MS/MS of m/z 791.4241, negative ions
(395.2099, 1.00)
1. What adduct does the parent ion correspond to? [2M-H]-
2. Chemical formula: C22H28N4O3
3. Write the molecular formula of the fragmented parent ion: C44H55N8O6-
4. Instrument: Bruker timsTOF Pro 2
5. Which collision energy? 20 eV
6. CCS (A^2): 293.8
